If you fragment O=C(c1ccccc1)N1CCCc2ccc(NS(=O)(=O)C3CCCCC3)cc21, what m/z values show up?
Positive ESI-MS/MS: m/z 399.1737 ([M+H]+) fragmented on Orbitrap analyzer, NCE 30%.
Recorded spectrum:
big peaks, 30-100%: 251.118 [C16H15N2O+]	253.133 [C16H17N2O+]	299.085 [C16H15N2O2S+]
mid-size peaks, 5-30%: 105.033 [C7H5O+]	399.174 [C22H27N2O3S+]
small peaks, 0-5%: 83.085 [C6H11+]	250.110 [C16H14N2O+]
